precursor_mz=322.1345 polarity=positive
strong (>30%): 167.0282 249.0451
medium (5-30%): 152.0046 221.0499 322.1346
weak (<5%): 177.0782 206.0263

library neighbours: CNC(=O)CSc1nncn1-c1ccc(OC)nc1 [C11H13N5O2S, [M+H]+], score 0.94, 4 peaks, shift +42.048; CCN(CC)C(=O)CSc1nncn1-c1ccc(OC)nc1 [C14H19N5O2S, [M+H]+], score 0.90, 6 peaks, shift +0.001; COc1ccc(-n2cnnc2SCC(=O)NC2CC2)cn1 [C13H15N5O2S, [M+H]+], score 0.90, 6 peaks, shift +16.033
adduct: [M+H]+
formula: C14H19N5O2S
smiles: COc1ccc(-n2cnnc2SCC(=O)N(C)C(C)C)cn1
instrument: Bruker timsTOF Pro 2
collision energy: stepped 20/40/60 eV
ccs: 177.8
